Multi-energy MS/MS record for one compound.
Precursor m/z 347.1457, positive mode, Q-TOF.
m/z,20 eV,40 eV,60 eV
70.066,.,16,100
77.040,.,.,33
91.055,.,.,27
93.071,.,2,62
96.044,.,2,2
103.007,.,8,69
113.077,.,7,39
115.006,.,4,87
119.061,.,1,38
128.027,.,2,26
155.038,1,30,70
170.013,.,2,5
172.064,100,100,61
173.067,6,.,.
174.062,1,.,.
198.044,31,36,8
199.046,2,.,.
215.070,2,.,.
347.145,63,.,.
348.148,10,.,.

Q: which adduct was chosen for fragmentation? [M+H]+
Which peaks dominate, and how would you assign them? 198.044 C8H9ClN3O+; 115.006 C4H4ClN2+; 113.077 C7H10F+; 103.007 C3H4ClN2+; 70.066 C4H8N+
Which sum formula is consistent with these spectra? C15H21ClF2N4O
Connectivity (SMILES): O=C(NC1CCC(C(F)F)CC1)N1CCC(n2cc(Cl)cn2)C1
Substance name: 3-(4-chloro-1H-pyrazol-1-yl)-N-[4-(difluoromethyl)cyclohexyl]pyrrolidine-1-carboxamide
